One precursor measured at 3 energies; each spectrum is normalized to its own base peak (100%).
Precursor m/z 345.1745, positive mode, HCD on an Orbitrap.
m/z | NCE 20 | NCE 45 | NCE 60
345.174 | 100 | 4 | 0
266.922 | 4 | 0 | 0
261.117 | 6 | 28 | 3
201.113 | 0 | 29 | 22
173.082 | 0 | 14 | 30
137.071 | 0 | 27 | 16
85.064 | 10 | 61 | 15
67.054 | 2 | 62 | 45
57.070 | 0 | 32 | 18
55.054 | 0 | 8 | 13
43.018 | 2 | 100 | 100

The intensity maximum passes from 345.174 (C18H25N4OS+) at low energy to 43.018 (C2H3O+) at high energy.
- Precursor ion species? [M+H]+
- Note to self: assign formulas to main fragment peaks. 261.117 C13H17N4S+, 201.113 C11H13N4+, 173.082 C9H9N4+, 137.071 C7H9N2O+, 85.064 C5H9O+, 67.054 C5H7+, 57.070 C4H9+, 55.054 C4H7+
- what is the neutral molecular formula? C18H24N4OS
- Give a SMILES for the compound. C(C1CCCO1)n1c(-c2ccccc2)nnc1N1CCSC(C)C1
